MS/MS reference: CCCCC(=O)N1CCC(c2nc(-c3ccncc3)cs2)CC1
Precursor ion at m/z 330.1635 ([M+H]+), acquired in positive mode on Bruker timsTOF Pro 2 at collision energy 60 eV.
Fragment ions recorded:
strong (>30%): 189.0490 [C10H9N2S+] 203.0644 [C11H11N2S+] 136.0224 [C7H6NS+] 104.0503 [C7H6N+]
medium (5-30%): 163.0330 [C8H7N2S+] 229.0805 [C13H13N2S+] 201.0490 [C11H9N2S+] 244.0913 [C13H14N3S+] 176.0412 [C9H8N2S+] 246.1065 [C13H16N3S+] 202.0555 [C11H10N2S+] 175.0332 [C9H7N2S+] 135.0149 [C7H5NS+] 151.0328 216.0624 [C11H10N3S+] 109.0116 [C6H5S+]
Ion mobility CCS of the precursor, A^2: 184.9
